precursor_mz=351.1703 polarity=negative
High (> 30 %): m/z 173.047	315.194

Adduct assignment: [M+Cl]-. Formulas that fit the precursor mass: C16H24N6O (-0.8 ppm), C21H26F2 (+2.0 ppm), C20H28O3 (-9.3 ppm); 16 CHNOPSFCl formulas within 10 ppm. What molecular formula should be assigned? C16H24N6O. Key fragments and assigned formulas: 315.194 C16H23N6O-, 173.047 C8H5N4O-. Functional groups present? tertiary amine, urea, pyridine, pyrrolidine. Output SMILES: CCN(C)CC1CCN(C(=O)Nc2ccc3nc(C)nn3c2)C1. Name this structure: 3-{[ethyl(methyl)amino]methyl}-N-{2-methyl-[1,2,4]triazolo[1,5-a]pyridin-6-yl}pyrrolidine-1-carboxamide. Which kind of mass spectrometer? Bruker timsTOF Pro 2. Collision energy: 40 eV. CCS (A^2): 265.6.
